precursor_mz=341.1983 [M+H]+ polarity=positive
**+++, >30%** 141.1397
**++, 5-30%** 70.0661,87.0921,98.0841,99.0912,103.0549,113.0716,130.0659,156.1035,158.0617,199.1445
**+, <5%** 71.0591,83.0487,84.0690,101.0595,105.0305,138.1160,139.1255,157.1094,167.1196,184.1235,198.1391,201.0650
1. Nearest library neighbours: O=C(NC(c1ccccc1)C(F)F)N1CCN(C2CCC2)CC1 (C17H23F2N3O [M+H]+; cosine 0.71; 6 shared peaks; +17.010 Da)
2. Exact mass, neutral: 340.1899
3. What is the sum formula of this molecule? C19H24N4O2
4. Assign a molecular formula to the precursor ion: C19H25N4O2+
5. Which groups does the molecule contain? tertiary amine, urea, benzene ring, piperazine
6. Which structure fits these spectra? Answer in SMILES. O=C(NCc1coc(-c2ccccc2)n1)N1CCN(CC2CC2)CC1
7. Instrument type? Bruker timsTOF Pro 2
8. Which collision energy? 40 eV
9. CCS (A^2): 180.9
